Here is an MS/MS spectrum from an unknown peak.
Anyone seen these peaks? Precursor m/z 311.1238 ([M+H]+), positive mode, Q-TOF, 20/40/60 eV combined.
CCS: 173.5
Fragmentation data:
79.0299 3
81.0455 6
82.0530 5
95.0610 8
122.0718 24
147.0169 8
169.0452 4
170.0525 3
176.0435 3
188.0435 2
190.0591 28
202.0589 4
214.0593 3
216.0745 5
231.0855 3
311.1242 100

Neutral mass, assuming [M+H]+: 311.1238 - 1.0073 = 310.1165 Da.
Formula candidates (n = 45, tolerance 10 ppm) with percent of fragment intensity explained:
C10H14F4N6O 0.0 ppm, 97%
C8H19FN8S2 +2.3 ppm, 100%
C13H13F3N6 +3.7 ppm, 100%
C10H17F3N6S -7.2 ppm, 97%
C10H20ClFN6S +7.3 ppm, 89%
Parsimony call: C13H13F3N6 (+3.7 ppm, RDBE 9) beats C8H19FN8S2, which covers the fragments equally but needs more heteroatom kinds.
Major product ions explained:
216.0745 C9H9F3N3+, loss of C4H5N3
214.0593 C9H7F3N3+, loss of C4H7N3
202.0589 C8H7F3N3+, loss of C5H7N3
190.0591 C7H7F3N3+, loss of C6H7N3
170.0525 C7H6F2N3+, loss of C6H8FN3
147.0169 C5H2F3N2+, loss of C8H12N4
122.0718 C6H8N3+, loss of C7H6F3N3
82.0530 C4H6N2+, loss of C9H8F3N4
81.0455 C4H5N2+, loss of C9H9F3N4
Hence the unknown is FC(F)(F)c1ccnc(N2CCN(c3cnccn3)CC2)n1, corresponding to C13H13F3N6.
